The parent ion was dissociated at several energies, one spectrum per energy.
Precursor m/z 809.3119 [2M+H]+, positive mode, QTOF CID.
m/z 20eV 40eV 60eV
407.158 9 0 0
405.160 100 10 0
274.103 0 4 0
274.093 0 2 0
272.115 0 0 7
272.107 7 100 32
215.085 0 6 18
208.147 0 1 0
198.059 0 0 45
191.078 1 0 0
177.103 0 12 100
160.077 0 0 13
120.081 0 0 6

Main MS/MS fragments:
272.107 C11H18N3O3S+; 177.103 C10H13N2O+; 160.077 C10H10NO+
Neutral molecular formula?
C19H24N4O4S
Output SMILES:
CNS(=O)(=O)Cc1ccc(CNC(=O)CNC(=O)NCc2ccccc2)cc1
